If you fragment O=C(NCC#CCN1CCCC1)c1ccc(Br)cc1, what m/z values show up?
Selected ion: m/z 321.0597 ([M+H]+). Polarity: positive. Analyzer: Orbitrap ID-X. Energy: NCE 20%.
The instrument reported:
# mz;Int.
72.0805;14
122.0961;20
140.1067;2
182.9441;16
249.9865;100
292.0338;3
321.0602;50
